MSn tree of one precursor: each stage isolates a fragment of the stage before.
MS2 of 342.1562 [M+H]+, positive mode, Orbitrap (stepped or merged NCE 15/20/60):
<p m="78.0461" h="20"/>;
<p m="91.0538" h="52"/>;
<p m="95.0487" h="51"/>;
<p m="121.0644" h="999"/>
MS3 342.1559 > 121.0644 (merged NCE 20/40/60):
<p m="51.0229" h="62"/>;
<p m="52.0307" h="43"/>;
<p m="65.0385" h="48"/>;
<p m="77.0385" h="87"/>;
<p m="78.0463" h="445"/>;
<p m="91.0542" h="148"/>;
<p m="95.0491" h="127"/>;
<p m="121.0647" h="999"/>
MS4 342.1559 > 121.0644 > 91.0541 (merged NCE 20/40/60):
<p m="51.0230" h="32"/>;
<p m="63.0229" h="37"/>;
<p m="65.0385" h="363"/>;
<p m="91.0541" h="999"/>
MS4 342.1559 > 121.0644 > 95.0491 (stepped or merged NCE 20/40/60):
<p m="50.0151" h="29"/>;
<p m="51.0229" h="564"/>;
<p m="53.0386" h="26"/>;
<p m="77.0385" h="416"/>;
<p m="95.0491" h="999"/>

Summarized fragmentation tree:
C17H20N5O3+ -(C9H11N5O2)-> C8H9O+ -(CH2O)-> C7H7+
C17H20N5O3+ -(C9H11N5O2)-> C8H9O+ -(C2H2)-> C6H7O+
1. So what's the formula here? C17H19N5O3
2. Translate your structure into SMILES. COc1ccc(Cn2nnc(C(=O)NCc3cc(C)on3)c2C)cc1
